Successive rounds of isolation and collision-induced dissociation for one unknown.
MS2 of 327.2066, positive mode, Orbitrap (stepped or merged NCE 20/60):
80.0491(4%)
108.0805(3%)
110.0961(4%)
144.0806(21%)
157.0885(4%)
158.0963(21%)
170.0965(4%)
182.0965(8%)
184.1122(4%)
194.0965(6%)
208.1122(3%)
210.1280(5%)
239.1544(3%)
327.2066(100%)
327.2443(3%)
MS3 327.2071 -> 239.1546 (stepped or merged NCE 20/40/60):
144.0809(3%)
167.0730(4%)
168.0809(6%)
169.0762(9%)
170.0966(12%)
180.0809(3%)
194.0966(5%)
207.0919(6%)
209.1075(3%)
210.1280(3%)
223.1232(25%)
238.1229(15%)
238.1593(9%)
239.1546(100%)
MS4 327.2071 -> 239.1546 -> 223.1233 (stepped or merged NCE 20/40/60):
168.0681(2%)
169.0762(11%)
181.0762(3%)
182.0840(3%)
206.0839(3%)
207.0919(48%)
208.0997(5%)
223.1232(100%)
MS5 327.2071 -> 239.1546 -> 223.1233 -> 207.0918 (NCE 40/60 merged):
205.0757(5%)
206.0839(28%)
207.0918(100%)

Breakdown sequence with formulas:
C20H27N2O2+ -(C4H8O2)-> C16H19N2+ -(CH4)-> C15H15N2+ -(CH4)-> C14H11N2+
{"adduct": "[M+H]+", "formula": "C20H26N2O2", "class": "Alkaloids and derivatives > Ajmaline-sarpagine alkaloids", "np_class": "Alkaloids; Tryptophan alkaloids; Corynanthe type", "name": "(+)-Ajmaline", "smiles": "c1ccc2c(c1)C13CC4C(C5CC(C1N2C)N4C(O)C5CC)C3O"}
